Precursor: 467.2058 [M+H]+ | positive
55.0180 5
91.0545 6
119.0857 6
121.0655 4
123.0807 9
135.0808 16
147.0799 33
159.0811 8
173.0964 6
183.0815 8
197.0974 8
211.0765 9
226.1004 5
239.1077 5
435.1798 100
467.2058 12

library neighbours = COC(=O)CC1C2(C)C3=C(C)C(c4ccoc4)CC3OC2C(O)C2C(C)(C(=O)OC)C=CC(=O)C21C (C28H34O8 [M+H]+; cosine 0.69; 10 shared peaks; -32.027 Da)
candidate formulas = C21H31N4O6P (+0.9 ppm), C27H30O7 (-1.4 ppm), C20H28ClFN8O2 (-4.8 ppm); 119 CHNOPSFCl formulas within 5 ppm
formula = C27H30O7
class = Lipids and lipid-like molecules / Prenol lipids
np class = Terpenoids; Triterpenoids
groups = ester, lactone, ketone, methoxy, furan
name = Nimbolide
smiles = COC(=O)CC1C2(C)C3=C(C)C(c4ccoc4)CC3OC2C2OC(=O)C3(C)C=CC(=O)C1(C)C23
instrument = Orbitrap ID-X
collision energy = stepped or merged NCE 15/20/60
